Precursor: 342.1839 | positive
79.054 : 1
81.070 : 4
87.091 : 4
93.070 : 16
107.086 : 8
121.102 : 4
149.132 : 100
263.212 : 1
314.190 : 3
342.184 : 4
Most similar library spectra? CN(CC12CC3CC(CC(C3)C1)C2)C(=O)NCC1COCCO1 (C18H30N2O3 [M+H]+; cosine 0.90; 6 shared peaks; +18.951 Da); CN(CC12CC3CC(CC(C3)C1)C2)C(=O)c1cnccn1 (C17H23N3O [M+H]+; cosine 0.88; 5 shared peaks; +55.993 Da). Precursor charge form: [M+H]+. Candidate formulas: C14H29FNO5P (-0.3 ppm), C16H27N3O3S (-2.0 ppm), C18H28ClNO3 (+2.5 ppm), C17H28NO4P (+3.0 ppm); 20 CHNOPSFCl formulas within 5 ppm. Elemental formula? C16H27N3O3S. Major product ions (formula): 149.132 C11H17+; 121.102 C9H13+; 107.086 C8H11+; 93.070 C7H9+; 87.091 C4H11N2+. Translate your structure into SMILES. CC12CC3CC(C1)CC(C(=O)N1CCN(S(N)(=O)=O)CC1)(C3)C2. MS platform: Orbitrap ID-X. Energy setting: NCE 20/30/60 merged.
